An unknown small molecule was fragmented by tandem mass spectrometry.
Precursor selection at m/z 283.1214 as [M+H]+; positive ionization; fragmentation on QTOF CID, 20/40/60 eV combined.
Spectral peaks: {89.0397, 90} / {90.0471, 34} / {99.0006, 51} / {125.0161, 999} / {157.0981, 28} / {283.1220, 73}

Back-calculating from [M+H]+, 283.1214 - 1.0073 yields a neutral mass of 282.1141 Da.
Formula: C14H19ClN2O2, +2.2 ppm, RDBE 6 (one of 28 candidates at 10 ppm).
Peak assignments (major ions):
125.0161 C7H6Cl+, loss of C7H14N2O2; chlorobenzyl
90.0471 C7H6+, loss of C7H14ClN2O2
89.0397 C7H5+, loss of C7H15ClN2O2
The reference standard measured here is 2-[(2-chlorophenyl)methoxy]-1-(2-methylpiperazin-1-yl)ethan-1-one, C14H19ClN2O2, CC1CNCCN1C(=O)COCc1ccccc1Cl.
